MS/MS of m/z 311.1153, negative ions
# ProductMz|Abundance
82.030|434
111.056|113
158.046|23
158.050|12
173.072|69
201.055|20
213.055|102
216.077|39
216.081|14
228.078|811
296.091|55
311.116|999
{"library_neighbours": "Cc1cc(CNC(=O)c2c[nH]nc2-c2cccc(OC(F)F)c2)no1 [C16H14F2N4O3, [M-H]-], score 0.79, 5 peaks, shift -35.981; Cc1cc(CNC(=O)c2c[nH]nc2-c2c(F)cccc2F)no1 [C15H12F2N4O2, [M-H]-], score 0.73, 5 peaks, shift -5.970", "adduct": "[M-H]-", "neutral_mass": "312.1222", "formula": "C16H16N4O3", "neutral_losses": "CH3 (a methyl radical) to 296.091", "rdbe": "11", "smiles": "COc1ccc(-c2n[nH]cc2C(=O)NCc2cc(C)on2)cc1", "instrument": "Bruker timsTOF Pro 2", "collision_energy": "20 eV", "ccs": "180.4"}
